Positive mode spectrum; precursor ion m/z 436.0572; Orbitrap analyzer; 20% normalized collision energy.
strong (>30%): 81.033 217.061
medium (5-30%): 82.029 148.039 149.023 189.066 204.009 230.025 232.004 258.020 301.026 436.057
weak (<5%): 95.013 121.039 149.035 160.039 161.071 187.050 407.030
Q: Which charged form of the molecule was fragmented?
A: [M+H]+
Q: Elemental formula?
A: C19H12F3N3O4S
Q: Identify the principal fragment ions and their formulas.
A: 301.026 C12H8F3N2O2S+, 217.061 C11H9N2O3+, 204.009 C8H5F3NS+, 189.066 C10H9N2O2+, 82.029 C4H4NO+
Q: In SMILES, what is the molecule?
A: C1(Oc2nc3c(C(F)(F)F)cccc3s2)CN(C(=O)c2cc(-c3ccco3)on2)C1
